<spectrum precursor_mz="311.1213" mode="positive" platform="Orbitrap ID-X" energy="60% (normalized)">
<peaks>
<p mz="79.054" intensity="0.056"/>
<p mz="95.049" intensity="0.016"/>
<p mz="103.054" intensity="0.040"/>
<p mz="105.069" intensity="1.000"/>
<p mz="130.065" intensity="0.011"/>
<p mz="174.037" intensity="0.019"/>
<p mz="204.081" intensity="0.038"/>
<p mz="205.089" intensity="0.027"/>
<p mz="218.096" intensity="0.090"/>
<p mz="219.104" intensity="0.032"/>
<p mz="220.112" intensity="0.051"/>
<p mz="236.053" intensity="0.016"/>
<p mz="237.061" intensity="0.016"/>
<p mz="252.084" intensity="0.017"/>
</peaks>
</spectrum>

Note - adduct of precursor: [M+H]+
Neutral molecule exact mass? 310.1140
Formula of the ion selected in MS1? C18H19N2OS+
For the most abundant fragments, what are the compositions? 220.112 C16H14N+, 219.104 C16H13N+, 218.096 C16H12N+, 204.081 C15H10N+, 105.069 C8H9+, 103.054 C8H7+, 79.054 C6H7+
How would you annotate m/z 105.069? C8H9+
What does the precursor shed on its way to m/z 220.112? C2H5NOS
Neutral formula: C18H18N2OS
IHD? 11
Groups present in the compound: amide; thioether; benzene ring; indole
Output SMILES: Cc1ccccc1Cn1cc(SCC(N)=O)c2ccccc21
Common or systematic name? 2-((1-(2-methylbenzyl)-1H-indol-3-yl)thio)acetamide
